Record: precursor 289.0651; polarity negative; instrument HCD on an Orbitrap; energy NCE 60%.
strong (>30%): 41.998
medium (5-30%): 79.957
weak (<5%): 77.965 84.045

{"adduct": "[M-H]-", "formula": "C14H14N2O3S", "rdbe": "9", "smiles": "C(c1cccc2cccnc12)S(=O)(=O)NC(=O)C1CC1"}
